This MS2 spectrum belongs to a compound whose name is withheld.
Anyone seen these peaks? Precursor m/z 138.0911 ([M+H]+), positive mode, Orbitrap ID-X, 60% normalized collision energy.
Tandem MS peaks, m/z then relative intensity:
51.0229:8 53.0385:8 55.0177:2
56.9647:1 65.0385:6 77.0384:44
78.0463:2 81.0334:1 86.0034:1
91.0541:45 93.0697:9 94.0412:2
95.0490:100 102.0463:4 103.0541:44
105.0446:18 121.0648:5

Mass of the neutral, [M+H]+ basis: 138.0911 - 1.0073 = 137.0838 Da
One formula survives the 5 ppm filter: C8H11NO, -1.8 ppm off, RDBE 4.
Breaking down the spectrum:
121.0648 C8H9O+, loss of ammonia (H3N)
103.0541 C8H7+, loss of H5NO
102.0463 C8H6+, loss of H6NO
95.0490 C6H7O+, loss of C2H5N
93.0697 C7H9+, loss of CH3NO
91.0541 C7H7+, loss of CH5NO; benzyl/tropylium
77.0384 C6H5+, loss of C2H7NO; phenyl
65.0385 C5H5+, loss of C3H7NO
What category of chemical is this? Benzenoids > Benzene and substituted derivatives > Phenethylamines
What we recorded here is m-Tyramine, with formula C8H11NO and SMILES NCCc1cccc(O)c1.
